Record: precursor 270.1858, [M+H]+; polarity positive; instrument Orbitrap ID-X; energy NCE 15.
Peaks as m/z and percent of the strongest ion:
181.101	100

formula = C18H23NO
precursor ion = C18H24NO+
fragments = 181.101 C14H13+
class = Diphenylmethanes
name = Lopac-O-3752
smiles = Cc1ccccc1C(OCCN(C)C)c1ccccc1
